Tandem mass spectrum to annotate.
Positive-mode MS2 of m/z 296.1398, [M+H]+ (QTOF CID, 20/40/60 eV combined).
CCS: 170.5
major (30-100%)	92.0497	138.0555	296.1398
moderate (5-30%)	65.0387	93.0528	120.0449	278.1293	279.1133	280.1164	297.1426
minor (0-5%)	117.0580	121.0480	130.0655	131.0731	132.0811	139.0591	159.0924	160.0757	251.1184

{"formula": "C17H17N3O2", "smiles": "Cc1cccc(C(=O)N2CCCc3c(C(N)=O)cccc32)n1"}
